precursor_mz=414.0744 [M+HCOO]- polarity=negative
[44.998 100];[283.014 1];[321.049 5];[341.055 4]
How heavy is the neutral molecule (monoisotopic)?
369.0759
From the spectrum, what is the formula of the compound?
C16H14F3N3O2S
Annotation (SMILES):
C(CC)NC(=O)CSc1nc(-c2ccco2)cc(C(F)(F)F)c1C#N
MS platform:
Orbitrap ID-X
CE:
NCE 20%
